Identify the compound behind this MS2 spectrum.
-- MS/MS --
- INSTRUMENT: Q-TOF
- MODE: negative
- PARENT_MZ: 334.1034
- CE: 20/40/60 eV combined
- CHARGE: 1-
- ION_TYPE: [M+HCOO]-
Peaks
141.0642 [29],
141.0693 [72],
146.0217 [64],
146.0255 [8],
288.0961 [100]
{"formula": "C12H14F3N3O2", "smiles": "CC(C)NC(=O)CNC(=O)c1cccnc1C(F)(F)F"}
